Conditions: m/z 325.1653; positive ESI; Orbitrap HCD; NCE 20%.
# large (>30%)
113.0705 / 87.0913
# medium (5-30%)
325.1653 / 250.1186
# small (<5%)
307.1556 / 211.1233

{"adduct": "[M+H]+", "neutral_mass": "324.1586", "formula": "C18H20N4O2", "fragments": "307.1556 C18H19N4O+; 113.0705 C5H9N2O+; 87.0913 C4H11N2+", "neutral_losses": "H2O (water) to 307.1556", "groups": "urea, benzene ring, piperazine", "smiles": "O=C(Nc1ccccc1)N1CCN(C(=O)Nc2ccccc2)CC1", "name": "1,4-Piperazinedicarboxanilide"}
